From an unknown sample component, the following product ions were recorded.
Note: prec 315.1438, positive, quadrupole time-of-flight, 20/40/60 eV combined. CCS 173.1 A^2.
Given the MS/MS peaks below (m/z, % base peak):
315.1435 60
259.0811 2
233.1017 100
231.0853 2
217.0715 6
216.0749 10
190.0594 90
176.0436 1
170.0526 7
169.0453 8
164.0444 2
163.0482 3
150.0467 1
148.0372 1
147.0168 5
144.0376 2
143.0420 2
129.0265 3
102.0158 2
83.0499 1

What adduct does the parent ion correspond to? [M+H]+. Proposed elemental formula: C14H17F3N4O. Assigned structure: C=CCCC(=O)N1CCN(c2nccc(C(F)(F)F)n2)CC1. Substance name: 1-{4-[4-(trifluoromethyl)pyrimidin-2-yl]piperazin-1-yl}pent-4-en-1-one.
